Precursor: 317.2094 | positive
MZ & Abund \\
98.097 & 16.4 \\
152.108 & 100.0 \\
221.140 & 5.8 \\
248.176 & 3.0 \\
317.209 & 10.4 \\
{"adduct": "[M+H]+", "neutral_mass": "316.2012", "formula": "C16H24N6O", "fragments": "248.176 C14H22N3O+; 221.140 C11H17N4O+; 152.108 C9H14NO+; 98.097 C6H12N+", "rdbe": "8", "smiles": "Cc1cc(C)n(CC2CCCCN2C(=O)CCn2ccnn2)n1", "instrument": "Bruker timsTOF Pro 2", "collision_energy": "20/40/60 eV combined", "ccs": "168.9"}
